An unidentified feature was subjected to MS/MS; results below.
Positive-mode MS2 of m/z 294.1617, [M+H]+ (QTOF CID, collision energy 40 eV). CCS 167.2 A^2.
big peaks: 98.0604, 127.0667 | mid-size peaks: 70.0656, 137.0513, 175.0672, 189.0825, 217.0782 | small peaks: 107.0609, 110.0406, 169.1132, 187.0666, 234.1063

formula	C15H20FN3O2
groups	amide; lactam; aniline nitrogen; benzene ring; aryl fluoride
smiles	CC(C)Nc1cccc(F)c1NC(=O)C1CCCC(=O)N1
name	(2R)-N-{2-fluoro-6-[(propan-2-yl)amino]phenyl}-6-oxopiperidine-2-carboxamide
